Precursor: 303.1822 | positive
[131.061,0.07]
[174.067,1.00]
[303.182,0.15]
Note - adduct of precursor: [M+H]+
Monoisotopic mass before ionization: 302.1743
Which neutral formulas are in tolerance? C11H25F3N4S (-0.9 ppm), C16H22N4O2 (+2.1 ppm), C11H23ClN8 (+5.0 ppm); 16 CHNOPSFCl formulas within 10 ppm
Which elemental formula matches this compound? C16H22N4O2
Give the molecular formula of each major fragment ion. 174.067 C9H8N3O+; 131.061 C8H7N2+
rdbe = 8
Anyone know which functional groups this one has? urea; pyridine; morpholine; imidazole
Predicted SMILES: N1(C(=O)NCc2cn3ccccc3n2)CCOC(C)(CC)C1
Instrument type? Bruker timsTOF Pro 2
Which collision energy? 20 eV
CCS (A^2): 175.3
